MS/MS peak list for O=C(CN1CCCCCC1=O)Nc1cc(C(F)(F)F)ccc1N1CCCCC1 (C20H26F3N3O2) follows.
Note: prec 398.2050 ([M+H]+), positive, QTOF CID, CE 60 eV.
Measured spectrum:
major [over 30%]:
126.0917, 98.0966
minor [up to 5%]:
81.0698
CCS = 191.1
